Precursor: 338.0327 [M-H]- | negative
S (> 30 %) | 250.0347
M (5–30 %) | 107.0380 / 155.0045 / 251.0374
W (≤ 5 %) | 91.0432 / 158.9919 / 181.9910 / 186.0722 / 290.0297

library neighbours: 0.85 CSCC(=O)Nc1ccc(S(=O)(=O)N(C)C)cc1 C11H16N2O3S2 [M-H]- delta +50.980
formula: C15H14FNO3S2
groups: amide, sulfone, thioether, benzene ring, aryl fluoride
smiles: CSCC(=O)Nc1ccc(S(=O)(=O)c2ccc(F)cc2)cc1
instrument: Bruker timsTOF Pro 2
collision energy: 40 eV
ccs: 179.2
